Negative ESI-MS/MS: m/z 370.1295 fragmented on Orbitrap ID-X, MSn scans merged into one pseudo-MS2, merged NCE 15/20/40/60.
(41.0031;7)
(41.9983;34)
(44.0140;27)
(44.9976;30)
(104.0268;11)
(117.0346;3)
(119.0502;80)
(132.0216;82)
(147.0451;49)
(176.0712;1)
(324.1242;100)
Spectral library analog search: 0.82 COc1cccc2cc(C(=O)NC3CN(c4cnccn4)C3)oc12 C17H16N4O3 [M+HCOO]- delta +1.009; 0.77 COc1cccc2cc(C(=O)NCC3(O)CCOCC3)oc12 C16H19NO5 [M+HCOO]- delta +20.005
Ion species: [M+HCOO]-
Candidate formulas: C19H19NO4 (-0.3 ppm), C7H19F4N7OS (+1.6 ppm), C20H20FNS (+3.8 ppm), C12H16F5N5 (-4.0 ppm), C9H21Cl2N9 (+4.9 ppm); 24 CHNOPSFCl formulas within 5 ppm
Which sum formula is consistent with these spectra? C19H19NO4
Functional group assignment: amide; alcohol; methoxy; benzene ring; furan
Structure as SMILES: COc1cccc2cc(C(=O)NCCC(O)c3ccccc3)oc12
